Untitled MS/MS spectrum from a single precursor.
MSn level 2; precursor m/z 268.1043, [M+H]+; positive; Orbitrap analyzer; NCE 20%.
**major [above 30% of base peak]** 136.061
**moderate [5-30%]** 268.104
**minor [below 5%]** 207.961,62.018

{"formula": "C10H13N5O4", "np_class": "Carbohydrates > Nucleosides > Purine nucleos(t)ides", "smiles": "Nc1ncnc2c1ncn2C1OC(CO)C(O)C1O"}
